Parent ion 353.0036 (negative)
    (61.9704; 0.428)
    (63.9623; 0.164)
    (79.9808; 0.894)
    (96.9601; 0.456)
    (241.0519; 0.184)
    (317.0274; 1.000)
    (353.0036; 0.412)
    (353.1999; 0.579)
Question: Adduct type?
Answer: [M+Cl]-
Question: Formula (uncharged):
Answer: C11H12ClFN4O2S
Question: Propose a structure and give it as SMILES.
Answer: NS(=O)(=O)CCc1cn(Cc2ccc(F)c(Cl)c2)nn1
Question: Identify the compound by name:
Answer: 2-{1-[(3-chloro-4-fluorophenyl)methyl]-1H-1,2,3-triazol-4-yl}ethane-1-sulfonamide
Question: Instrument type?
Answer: Orbitrap ID-X
Question: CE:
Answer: merged NCE 15/20/60
